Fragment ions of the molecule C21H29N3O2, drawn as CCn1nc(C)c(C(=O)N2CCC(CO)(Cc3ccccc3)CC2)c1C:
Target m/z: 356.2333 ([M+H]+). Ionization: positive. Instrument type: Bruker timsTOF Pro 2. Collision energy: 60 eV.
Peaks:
123.056   100 [C6H7N2O+] / 151.087   26 [C8H11N2O+] / 91.055   21 [C7H7+] / 128.063   5 [C10H8+] / 129.070   4 [C10H9+] / 117.071   2 [C9H9+]
